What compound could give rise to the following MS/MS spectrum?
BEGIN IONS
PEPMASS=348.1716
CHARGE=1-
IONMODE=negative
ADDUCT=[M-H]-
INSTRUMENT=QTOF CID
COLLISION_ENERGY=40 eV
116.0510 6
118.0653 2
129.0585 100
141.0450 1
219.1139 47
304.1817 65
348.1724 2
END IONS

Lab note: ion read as [M-H]-, so M = 348.1716 + 1.0073 = 349.1789 Da.
Entry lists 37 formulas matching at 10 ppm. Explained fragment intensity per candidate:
C21H23N3O2 -0.4 ppm, 100%
C11H21F2N9O2 +0.7 ppm, 99%
C18H24FN3O3 -3.7 ppm, 100%
Fragment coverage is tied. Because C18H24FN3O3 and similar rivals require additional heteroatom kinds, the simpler C21H23N3O2 is chosen (-0.4 ppm; RDBE 12).
Main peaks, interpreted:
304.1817 C20H22N3-, loss of carbon dioxide (CO2)
219.1139 C12H15N2O2-, loss of C9H7N
129.0585 C9H7N-, loss of C12H15N2O2
116.0510 C8H6N-, loss of C13H16N2O2
Product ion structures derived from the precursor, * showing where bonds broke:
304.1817 *c1ccccc1CN1CCN(Cc2cc3ccccc3[nH]2)CC1
219.1139 *N1CCN(Cc2ccccc2C(=O)O)CC1
129.0585 *Cc1cc2ccccc2[nH]1
116.0510 *c1cc2ccccc2[nH]1
Pretty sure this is c1ccc2cc(CN3CCN(Cc4ccccc4C(=O)O)CC3)[nH]c2c1 - formula checks out as C21H23N3O2.
